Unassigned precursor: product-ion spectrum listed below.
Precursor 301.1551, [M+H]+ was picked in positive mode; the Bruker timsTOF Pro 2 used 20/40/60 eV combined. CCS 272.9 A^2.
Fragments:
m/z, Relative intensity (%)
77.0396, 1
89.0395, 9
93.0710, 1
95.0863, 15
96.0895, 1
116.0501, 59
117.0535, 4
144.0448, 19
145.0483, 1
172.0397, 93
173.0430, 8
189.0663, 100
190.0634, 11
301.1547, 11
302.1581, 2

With [M+H]+ as the ion type, we get M = 301.1551 - 1.0073 = 300.1478.
We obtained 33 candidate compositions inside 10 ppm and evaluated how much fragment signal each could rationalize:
C10H20N8OS -0.8 ppm, 90%
C8H22FN6O3P +1.1 ppm, 78%
C17H20N2O3 +1.4 ppm, 95%
C12H23F3N2OS -1.7 ppm, 71%
C12H21ClN6O +4.3 ppm, 72%
In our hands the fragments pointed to C17H20N2O3: +1.4 ppm, RDBE 9.
Main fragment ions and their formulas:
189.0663 C10H9N2O2+, loss of C7H12O
172.0397 C10H6NO2+, loss of C7H15NO
144.0448 C9H6NO+, loss of C8H15NO2
116.0501 C8H6N+, loss of C9H15NO3
95.0863 C7H11+, loss of C10H10N2O3
These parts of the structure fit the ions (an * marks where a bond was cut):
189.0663 *NC(=O)c1coc(-c2ccccc2)n1
172.0397 *C(=O)c1coc(-c2ccccc2)n1
144.0448 *c1coc(-c2ccccc2)n1
95.0863 *CC1CCC(*)CC1
Output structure C1CC(CO)CCC1NC(=O)c1coc(-c2ccccc2)n1, formula C17H20N2O3.
